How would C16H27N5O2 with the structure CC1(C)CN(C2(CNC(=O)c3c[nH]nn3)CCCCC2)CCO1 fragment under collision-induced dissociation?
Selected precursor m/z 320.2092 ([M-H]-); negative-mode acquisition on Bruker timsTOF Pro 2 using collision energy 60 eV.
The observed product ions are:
m/z (Th):
95.0121 65.9986 68.0250 124.0403 205.1107
Relative intensity:
100 50 50 26 6
assignment:
- - [C2H2N3-] - [C10H13N4O-]
CCS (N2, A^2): 189.1
